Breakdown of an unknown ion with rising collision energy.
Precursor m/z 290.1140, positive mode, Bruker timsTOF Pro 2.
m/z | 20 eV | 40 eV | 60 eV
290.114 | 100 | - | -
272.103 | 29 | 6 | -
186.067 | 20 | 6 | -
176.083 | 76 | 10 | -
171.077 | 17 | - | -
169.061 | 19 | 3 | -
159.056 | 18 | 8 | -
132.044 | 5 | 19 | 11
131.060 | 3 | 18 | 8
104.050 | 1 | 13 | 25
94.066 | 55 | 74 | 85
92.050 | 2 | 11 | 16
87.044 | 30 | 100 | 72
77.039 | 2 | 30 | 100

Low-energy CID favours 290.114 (C14H16N3O4+), whereas high-energy CID favours 77.039 (C6H5+).
1. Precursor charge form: [M+H]+
2. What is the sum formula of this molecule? C14H15N3O4
3. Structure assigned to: 2-[5-(1,4-dioxan-2-yl)-1,2,4-oxadiazol-3-yl]-N-phenylacetamide
4. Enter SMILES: O=C(Cc1noc(C2COCCO2)n1)Nc1ccccc1
